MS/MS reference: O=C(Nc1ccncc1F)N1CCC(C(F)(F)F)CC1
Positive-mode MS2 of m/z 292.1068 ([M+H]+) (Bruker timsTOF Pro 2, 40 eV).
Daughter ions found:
77.020	20
97.045	139
114.036	37
117.052	125
118.047	112
137.058	28
138.053	59
139.031	999
154.085	108
180.064	102
CCS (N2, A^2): 164.8
